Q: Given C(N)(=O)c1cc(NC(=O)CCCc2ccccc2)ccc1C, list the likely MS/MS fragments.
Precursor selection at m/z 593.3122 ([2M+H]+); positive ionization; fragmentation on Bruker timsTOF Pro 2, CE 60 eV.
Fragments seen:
Intense	280.133
Moderate	152.057, 183.095, 210.090, 254.157, 281.129
